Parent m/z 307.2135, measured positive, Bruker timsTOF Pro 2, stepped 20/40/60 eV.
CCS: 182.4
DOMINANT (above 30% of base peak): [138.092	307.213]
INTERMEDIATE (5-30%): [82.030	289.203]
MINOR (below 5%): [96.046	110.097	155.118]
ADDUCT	[M+H]+
FORMULA	C16H26N4O2
SMILES	CC(C)(C)c1nc(Cn2cc(CC(O)C(C)(C)C)nn2)co1
NAME	1-{1-[(2-tert-butyl-1,3-oxazol-4-yl)methyl]-1H-1,2,3-triazol-4-yl}-3,3-dimethylbutan-2-ol
